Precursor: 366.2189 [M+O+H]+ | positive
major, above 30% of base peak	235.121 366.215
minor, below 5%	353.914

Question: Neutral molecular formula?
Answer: C22H27N3O
Question: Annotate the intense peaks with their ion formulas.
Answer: 235.121 C16H15N2+
Question: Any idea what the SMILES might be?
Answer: C(#N)c1cccc(CNCc2ccccc2CN2CC(C)OC(C)C2)c1
Question: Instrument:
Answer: Bruker timsTOF Pro 2
Question: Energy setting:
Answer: 20 eV
Question: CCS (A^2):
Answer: 187.9
